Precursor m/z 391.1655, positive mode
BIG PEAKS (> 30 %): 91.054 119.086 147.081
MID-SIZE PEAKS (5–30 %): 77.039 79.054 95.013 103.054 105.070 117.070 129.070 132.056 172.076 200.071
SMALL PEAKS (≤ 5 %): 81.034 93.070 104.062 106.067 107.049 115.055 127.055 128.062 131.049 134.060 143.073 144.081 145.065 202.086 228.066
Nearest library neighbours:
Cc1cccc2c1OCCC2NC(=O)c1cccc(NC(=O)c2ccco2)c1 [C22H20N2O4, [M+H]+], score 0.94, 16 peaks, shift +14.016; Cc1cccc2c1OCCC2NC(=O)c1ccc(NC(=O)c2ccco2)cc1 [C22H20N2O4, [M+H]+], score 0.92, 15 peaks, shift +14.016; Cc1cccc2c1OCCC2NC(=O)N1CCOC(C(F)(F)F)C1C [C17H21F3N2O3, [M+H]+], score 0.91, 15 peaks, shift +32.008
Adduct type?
[M+H]+
Possible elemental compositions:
C23H22N2O4 (+0.7 ppm), C24H18N6 (-2.7 ppm), C14H21F3N8S (+5.2 ppm), C21H19FN6O (-5.7 ppm), C14H30O10S (+5.8 ppm); 122 CHNOPSFCl formulas within 10 ppm
Molecular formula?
C23H22N2O4
Which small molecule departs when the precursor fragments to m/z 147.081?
C13H12N2O3
Characteristic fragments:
91.054 = benzyl/tropylium; 77.039 = phenyl
Rings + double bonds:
14
Identify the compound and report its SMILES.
Cc1ccc(C(=O)NC2CCOc3c(C)cccc32)cc1NC(=O)c1ccco1
Which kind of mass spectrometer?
Bruker timsTOF Pro 2
CE:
60 eV
Collision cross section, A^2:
201.3
